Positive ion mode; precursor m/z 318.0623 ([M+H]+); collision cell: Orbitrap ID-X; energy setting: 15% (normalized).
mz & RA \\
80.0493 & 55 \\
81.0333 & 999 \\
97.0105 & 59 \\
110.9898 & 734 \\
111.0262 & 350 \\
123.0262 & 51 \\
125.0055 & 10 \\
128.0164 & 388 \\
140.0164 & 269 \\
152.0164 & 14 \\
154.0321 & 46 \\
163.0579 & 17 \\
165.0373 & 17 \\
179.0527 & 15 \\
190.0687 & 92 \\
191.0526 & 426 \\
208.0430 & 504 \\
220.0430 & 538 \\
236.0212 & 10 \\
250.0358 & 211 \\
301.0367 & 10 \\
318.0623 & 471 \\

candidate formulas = C12H12FNO8 (+1.0 ppm), C16H15NO2S2 (+1.9 ppm), C10H13Cl2N7O (-2.6 ppm), C13H8FN5O4 (-3.2 ppm), C12H16Cl2F3NO (-3.4 ppm); 32 CHNOPSFCl formulas within 5 ppm
formula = C16H15NO2S2
fragments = 220.0430 C11H10NO2S+; 208.0430 C10H10NO2S+; 191.0526 C11H11OS+; 110.9898 C5H3OS+; 81.0333 C5H5O+
smiles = O=C(c1cccs1)N(CCc1cccs1)Cc1ccoc1
